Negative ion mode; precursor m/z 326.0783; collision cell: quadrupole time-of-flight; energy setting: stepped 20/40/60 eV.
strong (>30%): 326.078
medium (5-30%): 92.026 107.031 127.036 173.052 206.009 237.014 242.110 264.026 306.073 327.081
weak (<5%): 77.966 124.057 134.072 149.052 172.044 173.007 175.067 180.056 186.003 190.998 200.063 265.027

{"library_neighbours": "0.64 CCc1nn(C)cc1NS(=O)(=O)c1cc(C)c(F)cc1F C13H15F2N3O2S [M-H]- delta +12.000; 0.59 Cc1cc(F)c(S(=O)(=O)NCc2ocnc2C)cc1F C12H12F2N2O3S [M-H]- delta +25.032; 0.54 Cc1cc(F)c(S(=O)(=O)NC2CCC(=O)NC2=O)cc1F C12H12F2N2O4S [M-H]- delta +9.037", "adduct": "[M-H]-", "neutral_mass": "327.0853", "formula": "C14H15F2N3O2S", "fragments": "306.073 C14H13FN3O2S-, 264.026 C11H7FN3O2S-, 206.009 C7H6F2NO2S-, 127.036 C7H5F2-, 92.026 C4H2N3-", "rdbe": "8", "groups": "sulfonamide, benzene ring, imidazole, aryl fluoride", "smiles": "Cc1cc(S(=O)(=O)NC2CC(C)n3ccnc32)c(F)cc1F"}
